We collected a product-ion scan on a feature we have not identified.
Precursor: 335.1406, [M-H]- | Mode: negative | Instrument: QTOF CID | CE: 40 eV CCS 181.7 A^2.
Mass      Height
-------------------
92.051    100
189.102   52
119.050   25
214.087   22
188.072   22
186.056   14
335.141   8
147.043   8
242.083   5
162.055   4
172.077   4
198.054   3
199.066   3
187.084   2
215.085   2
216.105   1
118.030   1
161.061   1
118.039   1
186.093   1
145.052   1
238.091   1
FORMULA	C20H20N2O3
SMILES	O=C(Nc1ccccc1)C1CCCN1C(=O)c1ccc2c(c1)CCO2
